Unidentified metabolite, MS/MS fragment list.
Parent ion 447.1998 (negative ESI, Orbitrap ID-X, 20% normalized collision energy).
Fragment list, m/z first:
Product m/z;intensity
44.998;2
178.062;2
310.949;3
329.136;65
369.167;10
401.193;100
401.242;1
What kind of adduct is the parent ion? [M+HCOO]-
Identify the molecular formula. C19H26N6O4
SMILES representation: c1cn(CCCNC(=O)c2cc3c(=O)n(C)c(=O)n(C)c3n2CCCOC)cn1
